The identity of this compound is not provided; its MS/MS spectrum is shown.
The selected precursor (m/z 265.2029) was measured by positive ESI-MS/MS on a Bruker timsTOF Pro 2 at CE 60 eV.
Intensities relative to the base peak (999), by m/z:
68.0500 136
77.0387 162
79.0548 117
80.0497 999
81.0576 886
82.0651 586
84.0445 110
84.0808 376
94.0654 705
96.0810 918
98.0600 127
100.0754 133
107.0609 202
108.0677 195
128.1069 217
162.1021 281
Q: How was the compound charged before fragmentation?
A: [M+H]+
Q: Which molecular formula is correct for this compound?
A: C14H24N4O
Q: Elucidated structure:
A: COC1CC(CN(C)c2ncc(C)c(C)n2)N(C)C1
